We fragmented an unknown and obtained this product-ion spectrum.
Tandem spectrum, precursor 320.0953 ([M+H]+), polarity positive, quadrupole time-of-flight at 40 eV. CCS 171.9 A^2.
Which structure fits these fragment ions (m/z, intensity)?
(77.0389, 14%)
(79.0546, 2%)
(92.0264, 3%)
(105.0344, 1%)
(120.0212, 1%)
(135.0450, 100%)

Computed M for [M+H]+: 320.0953 - 1.0073 = 319.0880
Mass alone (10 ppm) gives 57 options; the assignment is C16H17NO4S, error +0.6 ppm, RDBE 9.
Fragment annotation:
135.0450 C8H7O2+, loss of C8H11NO2S; methylenedioxybenzyl or methoxybenzoyl
77.0389 C6H5+, loss of C10H13NO4S; phenyl
Substructures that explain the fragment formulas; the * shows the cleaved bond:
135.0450 *C(=O)c1ccccc1OC
77.0389 *c1ccccc1
Best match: COc1ccccc1C(=O)NCCS(=O)(=O)c1ccccc1 [C16H17NO4S]
